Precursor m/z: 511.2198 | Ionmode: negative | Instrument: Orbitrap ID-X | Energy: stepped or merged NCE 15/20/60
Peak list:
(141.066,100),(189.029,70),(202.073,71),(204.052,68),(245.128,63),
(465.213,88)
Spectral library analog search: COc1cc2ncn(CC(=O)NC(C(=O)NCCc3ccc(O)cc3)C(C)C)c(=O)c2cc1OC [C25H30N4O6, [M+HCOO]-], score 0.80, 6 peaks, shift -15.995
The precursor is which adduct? [M+HCOO]-
Which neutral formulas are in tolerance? C25H30N4O5 (0.0 ppm), C15H36FN4O9P (+2.6 ppm), C16H29F3N10OS (+3.7 ppm); 93 CHNOPSFCl formulas within 5 ppm
Formula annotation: C25H30N4O5
Neutral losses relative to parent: CH2O2 (formic acid from the adduct) to 465.213
Based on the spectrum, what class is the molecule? Amino acids, peptides, and analogues
Annotation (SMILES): COc1cc2ncn(CC(=O)NC(C(=O)NCCc3ccccc3)C(C)C)c(=O)c2cc1OC
